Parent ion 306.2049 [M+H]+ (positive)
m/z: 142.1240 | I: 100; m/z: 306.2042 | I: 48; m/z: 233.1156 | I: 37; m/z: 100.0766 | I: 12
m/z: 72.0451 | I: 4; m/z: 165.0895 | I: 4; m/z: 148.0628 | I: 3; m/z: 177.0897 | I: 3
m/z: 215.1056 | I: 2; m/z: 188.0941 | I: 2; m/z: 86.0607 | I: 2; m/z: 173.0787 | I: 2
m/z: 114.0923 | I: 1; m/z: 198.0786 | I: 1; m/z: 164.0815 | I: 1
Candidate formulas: C12H28N5O2P (-1.4 ppm), C13H28ClN5O (-2.0 ppm), C14H23N7O (+4.0 ppm); 13 CHNOPSFCl formulas within 10 ppm. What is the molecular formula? C14H23N7O. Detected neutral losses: C4H11N (diethylamine) to 233.1156. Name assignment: 4-({4-amino-1-methyl-1H-pyrazolo[3,4-d]pyrimidin-6-yl}amino)-N,N-diethylbutanamide. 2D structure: CCN(CC)C(=O)CCCNc1nc(N)c2cnn(C)c2n1. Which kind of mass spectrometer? Bruker timsTOF Pro 2. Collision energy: 20/40/60 eV combined.
